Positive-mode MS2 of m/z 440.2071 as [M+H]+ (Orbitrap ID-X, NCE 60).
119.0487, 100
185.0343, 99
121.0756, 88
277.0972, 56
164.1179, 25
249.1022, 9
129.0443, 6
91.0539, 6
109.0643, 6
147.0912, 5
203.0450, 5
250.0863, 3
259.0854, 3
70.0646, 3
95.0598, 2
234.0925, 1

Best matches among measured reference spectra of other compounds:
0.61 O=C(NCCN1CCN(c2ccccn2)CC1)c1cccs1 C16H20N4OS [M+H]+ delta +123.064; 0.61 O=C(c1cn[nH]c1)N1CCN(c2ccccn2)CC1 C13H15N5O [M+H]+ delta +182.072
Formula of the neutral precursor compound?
C26H25N5O2
MS2 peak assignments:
185.0343 C10H5N2O2+, 121.0756 C7H9N2+, 119.0487 C8H7O+
Deduced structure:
Cc1cccc(C(=O)Nc2c(C(=O)N3CCN(c4ccccn4)CC3)[nH]c3ccccc23)c1
